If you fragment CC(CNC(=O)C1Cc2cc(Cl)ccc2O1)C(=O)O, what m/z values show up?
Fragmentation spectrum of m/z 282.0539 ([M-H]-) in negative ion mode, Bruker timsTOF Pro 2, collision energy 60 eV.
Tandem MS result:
| m/z | rel. int. |
|---|---|
| 117.034 | 11 |
| 142.030 | 25 |
| 153.011 | 100 |
| 178.004 | 25 |
| 196.020 | 7 |
CCS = 168.0
